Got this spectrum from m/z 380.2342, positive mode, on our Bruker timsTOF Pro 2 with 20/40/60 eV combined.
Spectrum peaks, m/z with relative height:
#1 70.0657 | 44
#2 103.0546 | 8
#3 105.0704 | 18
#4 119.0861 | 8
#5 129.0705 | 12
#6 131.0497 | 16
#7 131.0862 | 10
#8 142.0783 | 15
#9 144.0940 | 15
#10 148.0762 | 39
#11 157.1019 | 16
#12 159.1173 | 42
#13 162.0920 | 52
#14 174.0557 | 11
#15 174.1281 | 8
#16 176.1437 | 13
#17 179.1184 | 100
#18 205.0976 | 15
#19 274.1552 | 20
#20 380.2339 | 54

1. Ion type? [M+H]+
2. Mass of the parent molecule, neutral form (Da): 379.2260
3. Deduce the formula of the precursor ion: C23H30N3O2+
4. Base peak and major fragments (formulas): 179.1184 C10H15N2O+, 162.0920 C10H12NO+, 159.1173 C12H15+, 148.0762 C9H10NO+, 70.0657 C4H8N+
5. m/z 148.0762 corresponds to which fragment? C9H10NO+
6. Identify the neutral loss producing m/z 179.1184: C13H15NO
7. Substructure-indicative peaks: 70.0657 = pyrrolinium (proline/pyrrolidine immonium)
8. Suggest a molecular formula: C23H29N3O2
9. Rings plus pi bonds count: 11
10. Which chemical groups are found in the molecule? amide, urea, benzene ring, pyrrolidine
11. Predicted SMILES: CNC(=O)c1cccc(CCNC(=O)N2CCCC2c2c(C)cccc2C)c1
12. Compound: 2-(2,6-dimethylphenyl)-N-{2-[3-(methylcarbamoyl)phenyl]ethyl}pyrrolidine-1-carboxamide
